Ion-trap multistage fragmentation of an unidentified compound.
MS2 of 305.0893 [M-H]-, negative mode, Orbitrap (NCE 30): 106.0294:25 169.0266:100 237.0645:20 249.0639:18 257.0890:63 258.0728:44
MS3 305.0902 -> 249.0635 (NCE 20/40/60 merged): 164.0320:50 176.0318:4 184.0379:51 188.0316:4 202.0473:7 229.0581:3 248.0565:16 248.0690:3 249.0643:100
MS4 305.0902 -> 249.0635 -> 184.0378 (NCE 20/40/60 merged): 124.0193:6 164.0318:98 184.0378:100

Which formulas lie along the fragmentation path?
C16H12F3N2O- -(C3H4O)-> C13H8F3N2-
Formula: C16H13F3N2O
Smiles: N#CC1(CC(=O)NCC#Cc2ccc(C(F)(F)F)cc2)CC1
